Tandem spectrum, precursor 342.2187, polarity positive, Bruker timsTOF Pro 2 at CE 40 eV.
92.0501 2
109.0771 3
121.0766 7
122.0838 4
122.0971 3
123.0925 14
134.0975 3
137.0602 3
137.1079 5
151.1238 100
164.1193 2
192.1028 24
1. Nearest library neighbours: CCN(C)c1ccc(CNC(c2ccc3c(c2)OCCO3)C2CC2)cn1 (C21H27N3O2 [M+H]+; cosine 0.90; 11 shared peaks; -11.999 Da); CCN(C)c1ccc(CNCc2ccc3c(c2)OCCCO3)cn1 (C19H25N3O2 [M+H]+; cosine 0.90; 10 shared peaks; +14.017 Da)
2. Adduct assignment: [M+H]+
3. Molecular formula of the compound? C20H27N3O2
4. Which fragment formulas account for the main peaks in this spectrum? 192.1028 C11H14NO2+, 151.1238 C9H15N2+, 137.1079 C8H13N2+, 123.0925 C7H11N2+, 121.0766 C7H9N2+
5. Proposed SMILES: CCC(NCc1ccc(N(C)CC)nc1)c1ccc2c(c1)OCCO2
